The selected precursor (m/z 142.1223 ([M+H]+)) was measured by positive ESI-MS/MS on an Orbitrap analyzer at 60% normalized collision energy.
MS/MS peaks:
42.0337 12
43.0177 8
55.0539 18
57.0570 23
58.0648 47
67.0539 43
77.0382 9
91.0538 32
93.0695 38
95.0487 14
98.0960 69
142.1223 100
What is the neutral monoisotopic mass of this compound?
141.1154
What's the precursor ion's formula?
C8H16NO+
Peak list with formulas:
98.0960 C6H12N+; 95.0487 C6H7O+; 93.0695 C7H9+; 91.0538 C7H7+; 67.0539 C5H7+; 58.0648 C3H8N+; 57.0570 C3H7N+; 55.0539 C4H7+
Fragment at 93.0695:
C7H9+
What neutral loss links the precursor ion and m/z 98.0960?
C2H4O
Anyone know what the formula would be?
C8H15NO
IHD?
2
Superclass/class:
Alkaloids and derivatives / Tropane alkaloids
State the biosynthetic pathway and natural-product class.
Alkaloids; Ornithine alkaloids; Tropane alkaloids
Which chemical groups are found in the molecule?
alcohol; tertiary amine; piperidine; pyrrolidine
What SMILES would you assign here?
CN1C2CCC1CC(O)C2
Name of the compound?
Tropine
Organism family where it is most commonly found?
Solanaceae
